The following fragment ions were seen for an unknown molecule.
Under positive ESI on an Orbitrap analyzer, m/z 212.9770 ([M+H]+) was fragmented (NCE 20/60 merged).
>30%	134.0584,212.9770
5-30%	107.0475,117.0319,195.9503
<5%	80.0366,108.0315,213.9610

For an [M+H]+ ion, the uncharged species has mass 212.9770 - 1.0073 = 211.9697 Da.
The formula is C6H5BrN4 (-0.2 ppm, RDBE 6).
Annotated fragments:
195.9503 C6H3BrN3+, loss of ammonia (H3N)
134.0584 C6H6N4+, loss of a bromine radical (Br)
117.0319 C6H3N3+, loss of BrH3N
Bond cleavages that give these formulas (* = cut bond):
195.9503 *c1[nH]cnc2ncc(Br)c1-2
134.0584 *c1cnc2nc[nH]c(N)c1-2
117.0319 *c1cnc2nc[nH]c(*)c1-2
Assigned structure Nc1[nH]cnc2ncc(Br)c1-2; molecular formula C6H5BrN4.
Predicted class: Organoheterocyclic compounds > Pyrrolopyrimidines
